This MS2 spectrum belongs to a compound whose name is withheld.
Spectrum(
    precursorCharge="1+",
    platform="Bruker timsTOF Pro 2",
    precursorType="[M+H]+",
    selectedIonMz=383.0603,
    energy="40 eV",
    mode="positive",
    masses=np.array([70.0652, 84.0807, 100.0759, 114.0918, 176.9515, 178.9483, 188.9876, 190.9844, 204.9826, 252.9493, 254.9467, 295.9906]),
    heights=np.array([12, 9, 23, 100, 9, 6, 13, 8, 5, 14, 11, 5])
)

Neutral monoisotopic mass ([M+H]+): 383.0603 - 1.0073 = 382.0530 Da
Formula: C14H20Cl2N2O4S, +2.5 ppm, RDBE 5 (one of 204 candidates at 10 ppm).
Reading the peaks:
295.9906 C10H12Cl2NO3S+, loss of morpholine (C4H9NO)
252.9493 C8H7Cl2O3S+, loss of C6H14N2O
188.9876 C8H7Cl2O+, loss of C6H14N2O3S
114.0918 C6H12NO+, loss of C8H9Cl2NO3S
100.0759 C5H10NO+, loss of C9H11Cl2NO3S; methylene-morpholinium
84.0807 C5H10N+, loss of C9H11Cl2NO4S
70.0652 C4H8N+, loss of C10H13Cl2NO4S
Annotated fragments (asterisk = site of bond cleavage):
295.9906 *CCNS(=O)(=O)c1cc(Cl)c(OCC)cc1Cl
252.9493 *S(=O)(=O)c1cc(Cl)c(OCC)cc1Cl
188.9876 *c1cc(Cl)c(OCC)cc1Cl
114.0918 *CCN1CCOCC1
The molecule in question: 2,5-dichloro-4-ethoxy-N-[2-(morpholin-4-yl)ethyl]benzene-1-sulfonamide (C14H20Cl2N2O4S), SMILES CCOc1cc(Cl)c(S(=O)(=O)NCCN2CCOCC2)cc1Cl.
